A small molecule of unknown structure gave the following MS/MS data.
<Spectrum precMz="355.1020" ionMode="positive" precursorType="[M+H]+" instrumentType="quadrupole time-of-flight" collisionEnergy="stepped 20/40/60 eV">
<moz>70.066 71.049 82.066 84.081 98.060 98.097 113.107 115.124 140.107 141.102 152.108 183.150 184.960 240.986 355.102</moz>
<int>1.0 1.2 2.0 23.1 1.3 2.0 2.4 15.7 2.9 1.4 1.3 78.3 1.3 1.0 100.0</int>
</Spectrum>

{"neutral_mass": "354.0943", "precursor_ion": "C16H24BrN2O2+", "formula": "C16H23BrN2O2", "rdbe": "6", "groups": "amide; secondary amine; benzene ring; pyrrolidine; aryl bromide", "smiles": "CNCC1CCN(C(=O)CCCOc2ccccc2Br)C1", "name": "4-(2-bromophenoxy)-1-{3-[(methylamino)methyl]pyrrolidin-1-yl}butan-1-one"}
